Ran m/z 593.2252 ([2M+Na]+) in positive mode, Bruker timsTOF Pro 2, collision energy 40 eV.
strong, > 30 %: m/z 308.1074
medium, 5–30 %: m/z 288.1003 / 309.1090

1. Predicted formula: C14H17F2NO3
